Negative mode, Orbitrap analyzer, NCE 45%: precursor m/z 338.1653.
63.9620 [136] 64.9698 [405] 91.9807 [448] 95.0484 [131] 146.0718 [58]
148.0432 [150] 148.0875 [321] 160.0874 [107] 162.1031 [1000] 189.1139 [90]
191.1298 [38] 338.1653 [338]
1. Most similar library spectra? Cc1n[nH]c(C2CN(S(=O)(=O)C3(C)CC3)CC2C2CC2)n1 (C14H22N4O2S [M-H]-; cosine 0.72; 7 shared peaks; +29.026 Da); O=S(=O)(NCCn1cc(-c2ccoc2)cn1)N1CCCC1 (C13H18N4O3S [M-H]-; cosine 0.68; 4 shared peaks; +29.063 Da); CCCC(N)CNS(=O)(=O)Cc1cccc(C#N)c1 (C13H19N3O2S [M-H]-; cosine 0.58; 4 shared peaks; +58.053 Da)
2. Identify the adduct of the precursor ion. [M-H]-
3. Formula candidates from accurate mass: C15H25N5O2S (-0.9 ppm), C10H26ClN9S (+1.6 ppm), C12H23F2N5O4 (+2.3 ppm), C23H21N3 (-2.9 ppm), C16H26N3O3P (+4.1 ppm); 14 CHNOPSFCl formulas within 5 ppm
4. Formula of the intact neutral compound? C15H25N5O2S
5. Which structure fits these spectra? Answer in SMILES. Cc1nc(C2CN(S(=O)(=O)N3CCCCC3)CC2C2CC2)n[nH]1
